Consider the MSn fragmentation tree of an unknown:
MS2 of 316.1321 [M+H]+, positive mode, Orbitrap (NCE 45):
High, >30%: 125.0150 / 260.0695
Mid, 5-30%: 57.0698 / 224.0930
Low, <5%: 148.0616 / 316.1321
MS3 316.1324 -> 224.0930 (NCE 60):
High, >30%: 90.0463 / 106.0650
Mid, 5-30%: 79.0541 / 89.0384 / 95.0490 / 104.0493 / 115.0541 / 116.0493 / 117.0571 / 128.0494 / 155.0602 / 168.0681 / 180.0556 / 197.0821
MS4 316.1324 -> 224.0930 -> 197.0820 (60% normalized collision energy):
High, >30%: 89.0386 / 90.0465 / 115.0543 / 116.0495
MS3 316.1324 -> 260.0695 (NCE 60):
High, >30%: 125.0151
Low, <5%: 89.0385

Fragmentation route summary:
C16H19ClN5+ -(C4H9Cl)-> C12H10N5+ -(CHN)-> C11H9N4+
C16H19ClN5+ -(C4H8)-> C12H11ClN5+
formula	C16H18ClN5
smiles	CCC(C)Nc1ncnc2c1cnn2Cc1ccc(Cl)cc1
